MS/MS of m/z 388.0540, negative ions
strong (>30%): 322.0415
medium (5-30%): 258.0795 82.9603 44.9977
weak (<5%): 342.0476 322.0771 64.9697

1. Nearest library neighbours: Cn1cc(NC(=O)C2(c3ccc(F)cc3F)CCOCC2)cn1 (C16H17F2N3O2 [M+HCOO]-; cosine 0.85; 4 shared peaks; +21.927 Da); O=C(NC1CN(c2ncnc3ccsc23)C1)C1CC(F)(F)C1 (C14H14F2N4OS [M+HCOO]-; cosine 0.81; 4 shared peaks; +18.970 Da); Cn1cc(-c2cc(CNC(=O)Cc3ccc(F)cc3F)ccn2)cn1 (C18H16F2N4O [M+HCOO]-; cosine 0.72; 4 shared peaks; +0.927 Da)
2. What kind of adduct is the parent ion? [M+HCOO]-
3. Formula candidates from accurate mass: C14H15ClFN3O2S (+0.1 ppm), C9H18ClF4N3S2 (-2.6 ppm), C8H10F4N7O2P (-3.4 ppm); 54 CHNOPSFCl formulas within 5 ppm
4. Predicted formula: C14H15ClFN3O2S
5. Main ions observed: 342.0476 C14H14ClFN3O2S-; 322.0415 C14H13ClN3O2S-
6. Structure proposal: O=S(=O)(c1cc(Cl)ccc1F)N1CCCC(c2ncc[nH]2)C1
7. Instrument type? Orbitrap ID-X
8. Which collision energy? NCE 20%
